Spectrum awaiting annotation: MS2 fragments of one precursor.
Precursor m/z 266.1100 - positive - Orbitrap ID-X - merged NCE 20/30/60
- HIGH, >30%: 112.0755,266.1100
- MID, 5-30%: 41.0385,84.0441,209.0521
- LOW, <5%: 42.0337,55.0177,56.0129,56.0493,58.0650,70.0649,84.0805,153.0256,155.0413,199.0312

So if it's [M+H]+, the molecule itself is 266.1100 - 1.0073 = 265.1027 Da.
Elemental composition C13H13F2N3O (+0.2 ppm, RDBE 8), picked from 8 formulas within 5 ppm.
The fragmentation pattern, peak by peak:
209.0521 C10H7F2N2O+, loss of C3H7N
155.0413 C7H5F2N2+, loss of C6H9NO
112.0755 C6H10NO+, loss of C7H4F2N2
84.0441 C4H6NO+, loss of C9H8F2N2
70.0649 C4H8N+, loss of C9H6F2N2O
41.0385 C3H5+, loss of C10H9F2N3O
Likely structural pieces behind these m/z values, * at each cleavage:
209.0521 *C(=O)CCn1cnc2cc(F)c(F)cc21
155.0413 *n1cnc2cc(F)c(F)cc21
112.0755 *CCC(=O)NC1CC1
84.0441 *C(=O)NC1CC1
The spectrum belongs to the C13H13F2N3O compound O=C(CCn1cnc2cc(F)c(F)cc21)NC1CC1.
